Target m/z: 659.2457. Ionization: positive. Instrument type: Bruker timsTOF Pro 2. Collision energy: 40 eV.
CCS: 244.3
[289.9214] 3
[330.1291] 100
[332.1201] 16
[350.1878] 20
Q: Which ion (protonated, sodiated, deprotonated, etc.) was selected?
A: [2M+H]+
Q: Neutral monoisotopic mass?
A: 329.1198
Q: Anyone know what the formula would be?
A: C17H19N3O2S
